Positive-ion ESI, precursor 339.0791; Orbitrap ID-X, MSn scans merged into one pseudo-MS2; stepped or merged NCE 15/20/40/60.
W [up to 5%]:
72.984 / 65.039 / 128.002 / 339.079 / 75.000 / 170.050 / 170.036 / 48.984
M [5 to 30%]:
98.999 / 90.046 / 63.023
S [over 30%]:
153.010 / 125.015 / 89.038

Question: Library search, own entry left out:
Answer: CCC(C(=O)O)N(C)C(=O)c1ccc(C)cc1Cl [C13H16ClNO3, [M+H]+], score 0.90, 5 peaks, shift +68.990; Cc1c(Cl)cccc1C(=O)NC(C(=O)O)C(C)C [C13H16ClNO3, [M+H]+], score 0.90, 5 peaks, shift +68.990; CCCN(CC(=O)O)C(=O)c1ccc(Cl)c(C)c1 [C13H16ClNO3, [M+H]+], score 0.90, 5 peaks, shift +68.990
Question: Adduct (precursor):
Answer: [M+H]+
Question: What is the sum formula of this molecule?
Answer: C13H15ClN6OS
Question: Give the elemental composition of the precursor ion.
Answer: C13H16ClN6OS+
Question: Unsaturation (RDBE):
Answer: 9
Question: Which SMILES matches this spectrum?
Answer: CCCn1nnc(NC(=S)NC(=O)c2ccc(C)cc2Cl)n1
Question: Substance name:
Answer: 2-chloro-4-methyl-N-[(2-propyl-2H-tetrazol-5-yl)carbamothioyl]benzamide
